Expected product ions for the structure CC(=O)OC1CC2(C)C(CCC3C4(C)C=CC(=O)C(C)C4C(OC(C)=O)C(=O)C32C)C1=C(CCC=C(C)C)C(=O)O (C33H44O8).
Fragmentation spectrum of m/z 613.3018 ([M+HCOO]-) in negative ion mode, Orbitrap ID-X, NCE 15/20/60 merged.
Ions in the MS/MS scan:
#peak_mz	rel. int. [%]	ion
567.294	27	C33H43O8-
507.273	8	C31H39O6-
403.262	9	C28H35O2-
217.123	11	C14H17O2-
161.060	9	C10H9O2-
135.081	15	C9H11O-
121.066	10	C8H9O-
59.014	100	C2H3O2-
